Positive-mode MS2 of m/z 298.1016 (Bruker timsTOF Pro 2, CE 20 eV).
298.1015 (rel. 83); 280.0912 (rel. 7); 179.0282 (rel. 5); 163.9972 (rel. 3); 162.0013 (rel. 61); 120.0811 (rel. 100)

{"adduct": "[M+H]+", "formula": "C16H15N3OS", "fragments": "280.0912 C16H14N3S+, 162.0013 C8H4NOS+, 120.0811 C8H10N+", "smiles": "CCC(NC(=O)c1ccc2ncsc2c1)c1ccccn1"}
